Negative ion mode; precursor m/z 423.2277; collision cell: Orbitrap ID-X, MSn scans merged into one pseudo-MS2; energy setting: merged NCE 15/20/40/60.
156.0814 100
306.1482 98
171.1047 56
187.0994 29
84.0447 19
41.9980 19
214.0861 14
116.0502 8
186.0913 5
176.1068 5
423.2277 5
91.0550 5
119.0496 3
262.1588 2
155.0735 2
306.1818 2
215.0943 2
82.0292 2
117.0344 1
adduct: [M-H]-
formula: C25H32N2O4
smiles: COC(=O)CCCNC(=O)C(Cc1ccccc1)NC(=O)c1ccc(C(C)(C)C)cc1
